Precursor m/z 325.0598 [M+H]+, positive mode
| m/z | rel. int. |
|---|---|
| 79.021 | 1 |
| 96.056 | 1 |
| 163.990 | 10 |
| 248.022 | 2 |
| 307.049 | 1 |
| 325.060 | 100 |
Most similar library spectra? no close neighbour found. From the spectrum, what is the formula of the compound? C15H9ClN6O. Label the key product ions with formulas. 163.990 C8H3ClNO+. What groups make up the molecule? amide, nitrile, benzene ring, pyrazole, pyrimidine, aryl chloride. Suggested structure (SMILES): N#Cc1ccc(Cl)c(C(=O)Nc2cnn(-c3ncccn3)c2)c1. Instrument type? Orbitrap ID-X. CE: NCE 20%.
